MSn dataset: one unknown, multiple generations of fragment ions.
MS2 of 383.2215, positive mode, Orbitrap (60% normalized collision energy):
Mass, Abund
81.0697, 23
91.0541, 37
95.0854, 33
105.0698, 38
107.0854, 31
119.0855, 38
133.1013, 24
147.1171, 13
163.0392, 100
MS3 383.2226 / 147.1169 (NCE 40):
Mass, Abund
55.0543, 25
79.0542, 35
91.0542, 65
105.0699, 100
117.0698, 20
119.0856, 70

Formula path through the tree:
C24H31O4+, minus C13H16O4 gives C11H15+
- Adduct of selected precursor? [M+H]+
- What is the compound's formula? C24H30O4
- NPClassifier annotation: Shikimates and Phenylpropanoids > Coumarins > Simple coumarins
- Identify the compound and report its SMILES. C1CC2C(C)(C)C(O)CCC2(C)C(COc2ccc3ccc(=O)oc3c2)C1=C
- Compound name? Gummosin
- Isolated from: Ferula assa-foetida, Ferula kokanica, Ferula sinaica, Ferula persica and 20 more
